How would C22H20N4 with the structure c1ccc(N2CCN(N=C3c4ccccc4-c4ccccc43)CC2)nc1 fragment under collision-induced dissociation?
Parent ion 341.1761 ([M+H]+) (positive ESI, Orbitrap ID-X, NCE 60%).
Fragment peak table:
56.0493 Th / 420 C3H6N+; 68.0492 Th / 43 C4H6N+; 94.0524 Th / 29 C5H6N2+; 94.0649 Th / 24; 95.0602 Th / 1000 C5H7N2+; 96.0442 Th / 178; 105.0445 Th / 32 C6H5N2+; 107.0602 Th / 558 C6H7N2+; 119.0602 Th / 230 C7H7N2+; 121.0758 Th / 209 C7H9N2+; 131.0603 Th / 69 C8H7N2+; 133.0758 Th / 188 C8H9N2+; 134.0711 Th / 32 C7H8N3+; 135.0915 Th / 138 C8H11N2+; 162.1025 Th / 77 C9H12N3+
